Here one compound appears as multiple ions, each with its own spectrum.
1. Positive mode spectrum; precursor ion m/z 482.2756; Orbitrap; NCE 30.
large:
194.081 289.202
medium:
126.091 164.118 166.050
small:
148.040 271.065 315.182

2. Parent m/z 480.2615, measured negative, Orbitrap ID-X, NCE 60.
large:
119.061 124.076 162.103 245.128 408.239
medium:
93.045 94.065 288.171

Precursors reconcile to 481.2683 from 482.2756 as [M+H]+; 481.2688 from 480.2615 as [M-H]-.
1. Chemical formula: C26H35N5O4
2. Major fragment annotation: from the [M+H]+ precursor, 289.202 C16H25N4O+; 194.081 C10H12NO3+; 166.050 C8H8NO3+; 164.118 C9H14N3+; 126.091 C7H12NO+
3. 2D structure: CCOC(=O)c1[nH]c(C)c(C(=O)N2CCC(CC(=O)N3CCN(c4ccccn4)CC3)CC2)c1C
